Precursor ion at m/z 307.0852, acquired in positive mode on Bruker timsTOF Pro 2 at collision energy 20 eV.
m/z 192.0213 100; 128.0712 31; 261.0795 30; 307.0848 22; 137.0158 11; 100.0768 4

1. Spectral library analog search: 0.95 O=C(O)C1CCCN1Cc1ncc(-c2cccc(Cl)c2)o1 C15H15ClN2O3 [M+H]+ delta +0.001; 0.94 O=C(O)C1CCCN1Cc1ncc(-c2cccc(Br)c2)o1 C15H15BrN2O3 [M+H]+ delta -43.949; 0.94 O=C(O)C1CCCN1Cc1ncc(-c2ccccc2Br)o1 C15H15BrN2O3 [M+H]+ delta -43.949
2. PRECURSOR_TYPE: [M+H]+
3. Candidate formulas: C15H15ClN2O3 (+2.6 ppm), C9H17ClF2N2O5 (-4.8 ppm), C10H13ClF2N6O (-9.2 ppm), C12H16ClF5O (-10.0 ppm); 69 CHNOPSFCl formulas within 10 ppm
4. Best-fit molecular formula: C15H15ClN2O3
5. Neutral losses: CH2O2 (formic acid (or H2O + CO)) to 261.0795
6. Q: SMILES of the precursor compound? O=C(O)C1CCCN1Cc1ncc(-c2ccccc2Cl)o1
